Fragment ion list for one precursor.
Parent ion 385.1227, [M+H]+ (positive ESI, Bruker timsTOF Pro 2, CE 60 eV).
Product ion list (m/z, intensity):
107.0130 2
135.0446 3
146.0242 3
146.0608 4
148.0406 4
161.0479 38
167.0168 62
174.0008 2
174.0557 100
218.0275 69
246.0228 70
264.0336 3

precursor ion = C20H21N2O4S+
formula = C20H20N2O4S
smiles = O=C(c1csc(-c2ccc3c(c2)OCCO3)n1)N1CC2CC3CC2C1C3O
